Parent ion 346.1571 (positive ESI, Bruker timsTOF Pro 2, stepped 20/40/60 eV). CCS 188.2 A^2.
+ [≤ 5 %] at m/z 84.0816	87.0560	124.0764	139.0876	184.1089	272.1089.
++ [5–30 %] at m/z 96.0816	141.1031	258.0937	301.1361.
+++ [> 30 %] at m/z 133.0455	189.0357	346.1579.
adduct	[M+H]+
fragments	301.1361 C17H18FN2O2+, 272.1089 C16H15FNO2+, 258.0937 C15H13FNO2+, 189.0357 C11H6FO2+, 141.1031 C7H13N2O+, 133.0455 C9H6F+, 96.0816 C6H10N+, 84.0816 C5H10N+
diagnostic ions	84.0816 = tetrahydropyridinium (piperidine type)
formula	C18H20FN3O3
smiles	NC(=O)CN1CCC(NC(=O)c2ccc(-c3ccc(F)cc3)o2)CC1
